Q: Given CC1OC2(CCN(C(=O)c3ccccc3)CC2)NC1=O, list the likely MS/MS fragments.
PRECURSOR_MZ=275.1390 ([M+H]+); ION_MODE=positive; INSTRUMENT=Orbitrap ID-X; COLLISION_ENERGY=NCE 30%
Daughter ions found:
strong (>30%): 82.065 105.033
medium (5-30%): 44.013 70.065 72.044 83.049 122.060 142.086 154.086 204.102
weak (<5%): 186.091 196.062
